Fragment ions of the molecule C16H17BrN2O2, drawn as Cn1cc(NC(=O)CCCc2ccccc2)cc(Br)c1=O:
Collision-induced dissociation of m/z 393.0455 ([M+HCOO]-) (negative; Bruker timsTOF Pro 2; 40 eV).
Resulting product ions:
mz,intensity,formula
78.919,100,Br-
200.966,50,C6H6BrN2O-
212.931,7,C6H2BrN2O2-
242.978,6,C8H8BrN2O2-
267.116,7,C16H15N2O2-
347.039,64,C16H16BrN2O2-
